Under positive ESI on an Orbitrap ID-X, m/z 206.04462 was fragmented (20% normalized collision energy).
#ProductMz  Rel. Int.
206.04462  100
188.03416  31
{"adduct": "[M+H]+", "neutral_mass": "205.0375", "formula": "C10H7NO4", "fragments": "188.03416 C10H6NO3+", "groups": "carboxylic acid, pyridine, furan", "smiles": "O=C(O)c1ccc(-c2ccco2)[nH]c1=O"}
